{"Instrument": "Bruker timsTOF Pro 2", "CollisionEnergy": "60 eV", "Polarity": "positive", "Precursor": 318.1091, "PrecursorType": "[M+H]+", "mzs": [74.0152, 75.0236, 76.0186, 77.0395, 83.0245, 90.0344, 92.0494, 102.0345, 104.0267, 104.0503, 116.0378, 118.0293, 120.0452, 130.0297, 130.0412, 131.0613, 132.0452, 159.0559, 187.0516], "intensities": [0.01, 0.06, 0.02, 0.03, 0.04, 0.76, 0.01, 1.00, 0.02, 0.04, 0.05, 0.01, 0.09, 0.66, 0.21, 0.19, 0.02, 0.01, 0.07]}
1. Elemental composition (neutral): C15H15N3O5
2. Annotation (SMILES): Cc1noc(-c2ccccc2C(=O)N2CCOC(C(=O)O)C2)n1
3. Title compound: 4-[2-(3-methyl-1,2,4-oxadiazol-5-yl)benzoyl]morpholine-2-carboxylic acid
